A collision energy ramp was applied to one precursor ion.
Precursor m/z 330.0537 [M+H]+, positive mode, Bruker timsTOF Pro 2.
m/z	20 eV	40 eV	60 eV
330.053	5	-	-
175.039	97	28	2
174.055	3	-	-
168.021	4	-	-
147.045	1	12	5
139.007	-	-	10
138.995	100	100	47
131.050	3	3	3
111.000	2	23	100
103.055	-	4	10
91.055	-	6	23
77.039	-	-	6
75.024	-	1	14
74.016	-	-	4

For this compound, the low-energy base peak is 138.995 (C7H4ClO+) and the high-energy base peak is 111.000 (C6H4Cl+).
1. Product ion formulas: 175.039 C10H7O3+; 147.045 C9H7O2+; 138.995 C7H4ClO+; 111.000 C6H4Cl+; 91.055 C7H7+; 75.024 C6H3+
2. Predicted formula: C17H12ClNO4
3. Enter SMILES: O=C(NCc1c(C(=O)O)oc2ccccc12)c1ccccc1Cl
4. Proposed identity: 3-{[(2-chlorophenyl)formamido]methyl}-1-benzofuran-2-carboxylic acid
